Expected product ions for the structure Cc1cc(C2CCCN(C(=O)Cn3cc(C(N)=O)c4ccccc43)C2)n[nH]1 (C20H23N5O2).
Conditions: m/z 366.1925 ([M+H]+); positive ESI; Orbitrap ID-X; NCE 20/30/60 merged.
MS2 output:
128.0496 -- 27 = C9H6N+
130.0652 -- 43 = C9H8N+
135.0918 -- 17 = C8H11N2+
156.0445 -- 12 = C10H6NO+
178.1341 -- 43 = C10H16N3+
184.0395 -- 94 = C11H6NO2+
206.1289 -- 17 = C11H16N3O+
349.1655 -- 100 = C20H21N4O2+
